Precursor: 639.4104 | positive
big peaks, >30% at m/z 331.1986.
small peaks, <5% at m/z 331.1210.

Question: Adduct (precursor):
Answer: [2M+Na]+
Question: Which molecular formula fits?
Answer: C17H28N2O3
Question: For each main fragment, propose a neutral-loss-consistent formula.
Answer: 331.1986 C17H28N2NaO3+
Question: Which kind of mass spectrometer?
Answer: Bruker timsTOF Pro 2
Question: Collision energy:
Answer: 20 eV
Question: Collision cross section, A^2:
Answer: 258.8
